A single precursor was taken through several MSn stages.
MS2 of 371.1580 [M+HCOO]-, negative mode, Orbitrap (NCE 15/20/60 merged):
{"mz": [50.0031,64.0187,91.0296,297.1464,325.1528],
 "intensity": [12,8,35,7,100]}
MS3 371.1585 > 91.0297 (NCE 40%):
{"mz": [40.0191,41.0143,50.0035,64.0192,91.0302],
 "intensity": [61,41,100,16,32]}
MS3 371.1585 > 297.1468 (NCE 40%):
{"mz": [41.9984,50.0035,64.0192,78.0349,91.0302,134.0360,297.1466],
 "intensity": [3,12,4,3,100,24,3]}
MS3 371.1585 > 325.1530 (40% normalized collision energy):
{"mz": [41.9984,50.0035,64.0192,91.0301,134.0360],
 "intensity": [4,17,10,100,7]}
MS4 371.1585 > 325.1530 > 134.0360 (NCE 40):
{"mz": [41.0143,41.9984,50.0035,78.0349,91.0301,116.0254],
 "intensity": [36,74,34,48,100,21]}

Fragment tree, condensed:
C16H19N8O3- -(C11H16N6O3)-> C5H3N2-
C16H19N8O3- -(CH2O2)-> C15H17N8O-
Question: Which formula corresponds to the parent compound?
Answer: C15H18N8O
Question: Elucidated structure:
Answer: CN1CC(NC(=O)c2ccn3nnnc3c2)C(c2cncn2C)C1
